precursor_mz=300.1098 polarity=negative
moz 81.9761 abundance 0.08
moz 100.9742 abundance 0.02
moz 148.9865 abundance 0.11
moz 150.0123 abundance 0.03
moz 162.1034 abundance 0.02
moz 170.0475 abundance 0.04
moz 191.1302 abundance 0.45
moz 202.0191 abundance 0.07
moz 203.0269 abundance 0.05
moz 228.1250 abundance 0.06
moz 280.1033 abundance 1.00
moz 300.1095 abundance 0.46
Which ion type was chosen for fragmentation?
[M-H]-
Identify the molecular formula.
C12H17F2N5S
What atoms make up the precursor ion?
C12H16F2N5S-
Which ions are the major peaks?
280.1033 C12H15FN5S-, 203.0269 C8H5N5S-, 202.0191 C8H4N5S-
Annotated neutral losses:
FH (hydrogen fluoride) to 280.1033
Which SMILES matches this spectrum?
CC(C)(C)c1nn(C)cc1CNc1nnc(C(F)F)s1
MS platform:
Bruker timsTOF Pro 2
Collision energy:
20/40/60 eV combined
CCS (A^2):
174.8
